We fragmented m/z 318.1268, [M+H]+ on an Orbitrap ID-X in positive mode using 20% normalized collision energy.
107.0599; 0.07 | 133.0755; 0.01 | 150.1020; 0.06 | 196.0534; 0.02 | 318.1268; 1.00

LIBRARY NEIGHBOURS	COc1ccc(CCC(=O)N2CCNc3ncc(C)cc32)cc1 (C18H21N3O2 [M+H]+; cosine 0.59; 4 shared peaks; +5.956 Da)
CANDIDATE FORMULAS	C16H19N3O2S (-0.9 ppm), C16H16F5N (-2.4 ppm), C12H22ClF2NO4 (-3.2 ppm); 24 CHNOPSFCl formulas within 5 ppm
FORMULA	C16H19N3O2S
FRAGMENTS	150.1020 C8H12N3+, 107.0599 C6H7N2+
GROUPS	sulfonamide, benzene ring, pyridine
SMILES	O=S(=O)(CCc1ccccc1)NC1CN(c2ccccn2)C1
